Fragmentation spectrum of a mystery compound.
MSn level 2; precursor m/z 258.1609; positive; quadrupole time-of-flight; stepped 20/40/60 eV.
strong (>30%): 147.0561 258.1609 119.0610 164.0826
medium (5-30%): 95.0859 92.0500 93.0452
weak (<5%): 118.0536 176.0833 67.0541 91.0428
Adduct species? [M+H-CH3OH]+. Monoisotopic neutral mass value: 289.1790. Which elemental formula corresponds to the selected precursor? C15H20N3O+. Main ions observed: 164.0826 C8H10N3O+, 147.0561 C8H7N2O+, 119.0610 C7H7N2+, 95.0859 C7H11+, 92.0500 C6H6N+. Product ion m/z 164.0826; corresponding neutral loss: C7H10. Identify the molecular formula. C16H23N3O2. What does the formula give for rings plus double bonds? 7. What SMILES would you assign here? COC1(CNC(=O)c2cnc(C3CC3)nc2)CCCCC1.
